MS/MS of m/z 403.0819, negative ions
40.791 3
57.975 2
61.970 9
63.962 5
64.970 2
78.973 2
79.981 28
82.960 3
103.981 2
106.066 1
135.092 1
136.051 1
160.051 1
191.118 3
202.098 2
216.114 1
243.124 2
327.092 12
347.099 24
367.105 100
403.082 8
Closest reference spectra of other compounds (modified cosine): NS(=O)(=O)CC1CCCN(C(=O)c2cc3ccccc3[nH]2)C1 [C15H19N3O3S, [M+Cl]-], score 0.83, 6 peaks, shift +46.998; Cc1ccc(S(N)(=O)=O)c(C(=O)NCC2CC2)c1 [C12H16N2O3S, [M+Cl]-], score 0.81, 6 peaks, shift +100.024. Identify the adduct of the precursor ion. [M+Cl]-. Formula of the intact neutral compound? C13H19F3N4O3S. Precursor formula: C13H19ClF3N4O3S-. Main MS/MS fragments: 367.105 C13H18F3N4O3S-; 347.099 C13H17F2N4O3S-; 79.981 H2NO2S-. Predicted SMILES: C(n1cc(C(=O)N2CCCC(CS(N)(=O)=O)C2)c(C)n1)C(F)(F)F. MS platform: Orbitrap ID-X. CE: stepped or merged NCE 15/20/60.
